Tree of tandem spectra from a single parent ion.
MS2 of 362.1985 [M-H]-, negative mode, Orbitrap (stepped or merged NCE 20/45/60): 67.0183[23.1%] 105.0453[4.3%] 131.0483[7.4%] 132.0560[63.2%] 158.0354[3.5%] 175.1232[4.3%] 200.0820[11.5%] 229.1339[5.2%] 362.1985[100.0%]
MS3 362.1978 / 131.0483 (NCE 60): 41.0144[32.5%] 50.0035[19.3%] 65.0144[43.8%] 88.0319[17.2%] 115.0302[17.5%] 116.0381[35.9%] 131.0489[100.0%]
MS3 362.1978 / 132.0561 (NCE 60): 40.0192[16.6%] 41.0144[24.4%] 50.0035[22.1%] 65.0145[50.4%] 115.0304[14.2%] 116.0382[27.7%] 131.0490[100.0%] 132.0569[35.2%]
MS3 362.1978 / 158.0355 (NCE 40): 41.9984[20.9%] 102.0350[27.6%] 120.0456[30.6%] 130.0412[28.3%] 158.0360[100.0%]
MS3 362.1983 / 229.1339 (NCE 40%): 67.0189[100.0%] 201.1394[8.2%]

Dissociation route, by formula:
C21H24N5O-, minus C14H19N2O gives C7H5N3-
C21H24N5O-, minus C14H18N2O gives C7H6N3-
C21H24N5O-, minus C13H20N2 gives C8H4N3O-
C21H24N5O-, minus C7H7N3 gives C14H17N2O-
Formula	C21H25N5O
Smiles	c12cn[nH]c1ccc(NC(=O)C1CCn3c(cnc3C3CCCCC3)C1)c2
